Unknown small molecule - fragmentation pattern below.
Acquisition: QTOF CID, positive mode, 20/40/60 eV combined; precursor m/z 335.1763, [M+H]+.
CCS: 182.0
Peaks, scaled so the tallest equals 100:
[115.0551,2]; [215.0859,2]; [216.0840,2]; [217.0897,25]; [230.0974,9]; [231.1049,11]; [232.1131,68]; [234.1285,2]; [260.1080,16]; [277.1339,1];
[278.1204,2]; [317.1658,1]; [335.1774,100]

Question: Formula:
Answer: C21H22N2O2
Question: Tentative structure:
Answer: Cc1nc2ccccc2c(-c2ccccc2)c1CC(=O)NC(C)CO
